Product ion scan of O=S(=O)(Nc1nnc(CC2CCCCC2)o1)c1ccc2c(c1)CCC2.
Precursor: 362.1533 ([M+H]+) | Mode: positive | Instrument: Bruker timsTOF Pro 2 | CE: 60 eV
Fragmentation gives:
data <- data.frame(Mz = c(91.0546, 115.0547, 117.0704, 145.0766),
  RelativeIntensity = c(52, 100, 62, 3),
  label = c("C7H7+", "C9H7+", "C9H9+", "C9H9N2+"))
CCS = 193.5
